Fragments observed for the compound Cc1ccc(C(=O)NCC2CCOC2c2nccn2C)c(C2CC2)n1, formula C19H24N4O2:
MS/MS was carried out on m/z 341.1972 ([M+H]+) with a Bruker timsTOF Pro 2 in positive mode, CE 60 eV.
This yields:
+++ (> 30 %) | 117.058 [C8H7N+],132.081 [C9H10N+],160.076 [C10H10NO+]
++ (5–30 %) | 91.054,107.061 [C6H7N2+],122.084 [C7H10N2+],123.092 [C7H11N2+],130.065 [C9H8N+],131.073 [C9H9N+],133.078 [C8H9N2+],135.092 [C8H11N2+],153.103 [C8H13N2O+]
